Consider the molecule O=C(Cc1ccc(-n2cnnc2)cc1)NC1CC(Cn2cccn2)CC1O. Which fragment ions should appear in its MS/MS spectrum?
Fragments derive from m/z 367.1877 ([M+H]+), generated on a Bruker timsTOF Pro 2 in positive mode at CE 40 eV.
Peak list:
[69.0453|41(C3H5N2+) 77.0392|37(C6H5+) 79.0548|94(C6H7+) 81.0447|2(C4H5N2+) 81.0578|5(C5H7N+) 96.0813|100(C6H10N+) 97.0652|6(C6H9O+) 114.0917|10(C6H12NO+) 131.0611|12(C8H7N2+) 147.0925|6(C9H11N2+) 158.0719|38(C9H8N3+) 165.1012|3(C9H13N2O+) 186.0665|29(C10H8N3O+) 203.0930|43(C10H11N4O+) 299.1505|4(C16H19N4O2+) 349.1766|6(C19H21N6O+)]
Collision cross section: 186.9
